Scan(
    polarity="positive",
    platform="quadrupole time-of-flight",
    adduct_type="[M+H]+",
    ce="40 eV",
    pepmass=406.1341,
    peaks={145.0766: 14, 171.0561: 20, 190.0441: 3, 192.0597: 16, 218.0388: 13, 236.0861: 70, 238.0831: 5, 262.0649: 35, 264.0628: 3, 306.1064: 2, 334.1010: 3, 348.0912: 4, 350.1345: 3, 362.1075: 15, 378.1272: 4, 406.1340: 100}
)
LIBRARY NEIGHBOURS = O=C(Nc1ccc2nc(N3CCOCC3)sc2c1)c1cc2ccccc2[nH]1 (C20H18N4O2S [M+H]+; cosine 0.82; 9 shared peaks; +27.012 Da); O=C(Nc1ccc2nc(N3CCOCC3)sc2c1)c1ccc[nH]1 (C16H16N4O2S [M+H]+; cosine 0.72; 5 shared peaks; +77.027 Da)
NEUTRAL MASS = 405.1259
CANDIDATE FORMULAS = C21H19N5O2S (+2.2 ppm), C9H20F5N5O7 (-3.6 ppm), C14H20FN5O8 (-6.8 ppm), C12H18F2N9O3P (+7.4 ppm); 152 CHNOPSFCl formulas within 10 ppm
FORMULA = C21H19N5O2S
SMILES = O=C(Nc1ccc2nc(N3CCOCC3)sc2c1)c1cc(-c2ccccc2)[nH]n1
